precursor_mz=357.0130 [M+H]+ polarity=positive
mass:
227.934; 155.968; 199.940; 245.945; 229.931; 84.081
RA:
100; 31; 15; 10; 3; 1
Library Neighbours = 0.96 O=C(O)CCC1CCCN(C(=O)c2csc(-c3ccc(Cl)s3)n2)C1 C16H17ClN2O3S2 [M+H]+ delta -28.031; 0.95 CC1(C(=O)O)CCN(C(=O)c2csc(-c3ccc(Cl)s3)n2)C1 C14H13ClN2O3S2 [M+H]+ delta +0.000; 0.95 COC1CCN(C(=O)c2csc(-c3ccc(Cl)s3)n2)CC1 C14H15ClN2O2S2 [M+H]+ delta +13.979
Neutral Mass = 356.0056
Formula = C14H13ClN2O3S2
Precursor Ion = C14H14ClN2O3S2+
Fragments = 227.934 C8H3ClNOS2+, 199.940 C7H3ClNS2+
Groups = carboxylic acid; amide; piperidine; thiophene; thiazole; aryl chloride
Smiles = O=C(O)C1CCCN(C(=O)c2csc(-c3ccc(Cl)s3)n2)C1
Name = (3R)-1-[2-(5-chlorothiophen-2-yl)-1,3-thiazole-4-carbonyl]piperidine-3-carboxylic acid
Instrument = Bruker timsTOF Pro 2
Collision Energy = 40 eV
Ccs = 176.6
